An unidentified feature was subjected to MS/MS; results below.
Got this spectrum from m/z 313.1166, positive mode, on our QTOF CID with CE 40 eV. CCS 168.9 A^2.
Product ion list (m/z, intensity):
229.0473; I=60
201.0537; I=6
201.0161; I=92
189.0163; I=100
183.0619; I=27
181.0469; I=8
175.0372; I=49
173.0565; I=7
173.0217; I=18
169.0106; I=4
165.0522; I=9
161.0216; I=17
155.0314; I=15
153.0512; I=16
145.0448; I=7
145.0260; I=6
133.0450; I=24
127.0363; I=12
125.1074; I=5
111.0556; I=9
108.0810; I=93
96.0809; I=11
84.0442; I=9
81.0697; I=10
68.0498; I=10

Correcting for [M+H]+, the parent compound comes out at 313.1166 - 1.0073 = 312.1093 Da.
Filtering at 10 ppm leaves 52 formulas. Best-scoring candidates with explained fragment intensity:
C8H15F3N8S +0.2 ppm, 99%
C15H15F3N2O2 +2.4 ppm, 100%
C13H12N8O2 +3.2 ppm, 98%
C8H15F3N8S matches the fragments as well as C15H15F3N2O2; still, the formula is C15H15F3N2O2 (+2.4 ppm, RDBE 8).
Consistent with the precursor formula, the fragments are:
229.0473 C11H8F3O2+, loss of C4H8N2
201.0161 C9H4F3O2+, loss of C6H12N2
189.0163 C8H4F3O2+, loss of C7H12N2
183.0619 C10H9F2O+, loss of C5H7FN2O
175.0372 C8H6F3O+, loss of C7H10N2O
Fragments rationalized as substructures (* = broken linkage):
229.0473 *C(=O)c1cc(C(F)(F)F)ccc1OCC=C
201.0161 *COc1ccc(C(F)(F)F)cc1C(*)=O
189.0163 *Oc1ccc(C(F)(F)F)cc1C(*)=O
175.0372 *COc1ccc(C(F)(F)F)cc1*
Structure: C=CCOc1ccc(C(F)(F)F)cc1C(=O)NCC(C)C#N (C15H15F3N2O2).
